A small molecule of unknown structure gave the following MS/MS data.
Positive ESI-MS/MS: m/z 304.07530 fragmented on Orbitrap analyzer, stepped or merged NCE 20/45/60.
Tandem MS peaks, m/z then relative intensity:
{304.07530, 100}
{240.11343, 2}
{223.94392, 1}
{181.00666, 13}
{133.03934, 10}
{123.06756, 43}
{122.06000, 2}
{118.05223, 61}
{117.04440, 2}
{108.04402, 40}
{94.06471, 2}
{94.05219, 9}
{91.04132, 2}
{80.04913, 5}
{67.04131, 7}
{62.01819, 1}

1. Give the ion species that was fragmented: [M+H]+
2. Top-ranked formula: C14H13N3O3S
3. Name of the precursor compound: N-(2-methoxyphenyl)-1H-pyrrolo[2,3-b]pyridine-3-sulfonamide
4. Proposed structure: COc1ccccc1NS(=O)(=O)c1c[nH]c2ncccc12
